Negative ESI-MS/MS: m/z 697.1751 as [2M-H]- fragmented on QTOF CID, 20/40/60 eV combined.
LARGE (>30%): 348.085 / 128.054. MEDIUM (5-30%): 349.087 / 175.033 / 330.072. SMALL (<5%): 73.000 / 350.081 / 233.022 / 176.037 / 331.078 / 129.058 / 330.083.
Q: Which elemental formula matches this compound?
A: C16H19N3O2S2
Q: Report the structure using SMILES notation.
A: CC1(C)CN(C(=O)Nc2cc(-c3ccccc3)ns2)CCS1=O
Q: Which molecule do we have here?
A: 2,2-dimethyl-1-oxo-N-(3-phenyl-1,2-thiazol-5-yl)-1lambda4-thiomorpholine-4-carboxamide
